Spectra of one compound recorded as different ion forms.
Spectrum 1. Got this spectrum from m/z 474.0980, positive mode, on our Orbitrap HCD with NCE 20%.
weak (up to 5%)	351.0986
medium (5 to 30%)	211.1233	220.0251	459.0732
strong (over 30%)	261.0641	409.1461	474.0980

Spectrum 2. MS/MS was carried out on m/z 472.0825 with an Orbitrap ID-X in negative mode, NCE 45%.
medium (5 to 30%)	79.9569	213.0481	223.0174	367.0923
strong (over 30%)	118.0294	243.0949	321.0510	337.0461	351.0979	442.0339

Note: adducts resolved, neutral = 473.0907 from 474.0980 as [M+H]+, 473.0898 from 472.0825 as [M-H]-.
1. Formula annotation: C22H23N3O3S3
2. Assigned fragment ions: from the [M-H]- precursor, 442.0339 C20H16N3O3S3-; 351.0979 C20H19N2S2-; 79.9569 O3S-
3. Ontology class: Benzene and substituted derivatives / Benzenesulfonamides
4. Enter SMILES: CC(=O)NS(=O)(=O)c1ccc(N=c2ssc3c2-c2cc(C)ccc2N(C)C3(C)C)cc1
